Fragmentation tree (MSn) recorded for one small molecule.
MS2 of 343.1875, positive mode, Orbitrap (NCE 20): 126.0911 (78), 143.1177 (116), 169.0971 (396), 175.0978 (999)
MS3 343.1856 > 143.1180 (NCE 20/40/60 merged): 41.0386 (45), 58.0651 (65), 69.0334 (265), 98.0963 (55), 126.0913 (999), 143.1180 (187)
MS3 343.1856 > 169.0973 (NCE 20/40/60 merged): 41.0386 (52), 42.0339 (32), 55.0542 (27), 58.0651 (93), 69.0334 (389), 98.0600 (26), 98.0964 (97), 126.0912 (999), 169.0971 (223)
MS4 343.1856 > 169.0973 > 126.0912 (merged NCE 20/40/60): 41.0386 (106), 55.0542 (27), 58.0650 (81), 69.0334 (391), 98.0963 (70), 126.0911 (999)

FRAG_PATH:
C17H23N6O2+ -(C10H8N4O)-> C7H15N2O+
C17H23N6O2+ -(C9H10N4)-> C8H13N2O2+ -(CHNO)-> C7H12NO+
adduct	[M+H]+
formula	C17H22N6O2
smiles	Cc1nc(-c2cccc(NC(=O)NC(C)CN3CCCC3=O)c2)n[nH]1
